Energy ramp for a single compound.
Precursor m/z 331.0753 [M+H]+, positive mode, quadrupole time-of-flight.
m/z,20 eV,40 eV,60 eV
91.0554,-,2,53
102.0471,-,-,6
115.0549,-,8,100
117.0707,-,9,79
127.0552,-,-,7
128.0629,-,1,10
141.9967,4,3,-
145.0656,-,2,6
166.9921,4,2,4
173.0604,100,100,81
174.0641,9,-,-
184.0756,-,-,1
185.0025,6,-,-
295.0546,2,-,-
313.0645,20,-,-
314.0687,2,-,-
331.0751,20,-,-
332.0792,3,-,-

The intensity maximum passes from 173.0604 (C11H9O2+) at low energy to 115.0549 (C9H7+) at high energy.
fragments	313.0645 C16H13N2O3S+; 173.0604 C11H9O2+; 117.0707 C9H9+; 115.0549 C9H7+
formula	C16H14N2O4S
name	2-{[(3,7-dimethyl-1-benzofuran-2-yl)formamido]methyl}-1,3-thiazole-4-carboxylic acid
smiles	c1(C)c(C(=O)NCc2nc(C(=O)O)cs2)oc2c(C)cccc12
